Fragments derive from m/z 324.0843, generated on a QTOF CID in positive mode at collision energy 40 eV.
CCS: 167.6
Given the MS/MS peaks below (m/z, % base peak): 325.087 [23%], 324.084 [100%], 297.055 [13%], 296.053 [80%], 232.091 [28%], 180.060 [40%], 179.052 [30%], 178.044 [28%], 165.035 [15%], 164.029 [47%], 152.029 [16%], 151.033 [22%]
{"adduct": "[M+H]+", "neutral_mass": "323.0762", "formula": "C14H17N3O2S2", "fragments": "296.053 C12H14N3O2S2+, 180.060 C8H10N3S+, 164.029 C7H6N3S+", "smiles": "O=S1(=O)CCN(c2ncnc3ccsc23)CCC12CCC2"}
